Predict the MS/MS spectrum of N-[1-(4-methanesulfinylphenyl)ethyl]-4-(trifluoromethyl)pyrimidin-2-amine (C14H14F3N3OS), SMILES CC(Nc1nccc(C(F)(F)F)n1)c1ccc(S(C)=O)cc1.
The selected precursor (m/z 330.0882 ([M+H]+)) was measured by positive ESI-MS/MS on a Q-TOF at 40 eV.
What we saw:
strong (>30%): 121.0651 144.0372 [C5H4F2N3+] 164.0434 [C5H5F3N3+] 167.0530 [C9H11OS+]
medium (5-30%): 91.0545 [C7H7+] 104.0622 120.0570 150.0503 152.0294 298.0618 [C13H11F3N3S+] 300.0439 [C12H9F3N3OS+]
